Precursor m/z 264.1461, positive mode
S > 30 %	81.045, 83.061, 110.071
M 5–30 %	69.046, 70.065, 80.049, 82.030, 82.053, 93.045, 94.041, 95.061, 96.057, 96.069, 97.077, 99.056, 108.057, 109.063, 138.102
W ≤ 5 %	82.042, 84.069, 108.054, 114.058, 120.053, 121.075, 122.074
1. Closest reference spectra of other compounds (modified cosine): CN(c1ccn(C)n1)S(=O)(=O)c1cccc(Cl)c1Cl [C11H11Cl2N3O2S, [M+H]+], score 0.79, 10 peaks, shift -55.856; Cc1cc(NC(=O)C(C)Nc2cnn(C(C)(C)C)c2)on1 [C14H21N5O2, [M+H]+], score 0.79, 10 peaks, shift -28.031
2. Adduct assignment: [M+H]+
3. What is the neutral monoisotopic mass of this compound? 263.1382
4. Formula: C12H17N5O2
5. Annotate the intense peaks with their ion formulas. 110.071 C5H8N3+; 83.061 C4H7N2+; 81.045 C4H5N2+
6. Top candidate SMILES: CCn1cc(NC(C)C(=O)Nc2cc(C)no2)cn1
7. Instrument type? Bruker timsTOF Pro 2
8. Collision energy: 60 eV
9. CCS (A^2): 163.3
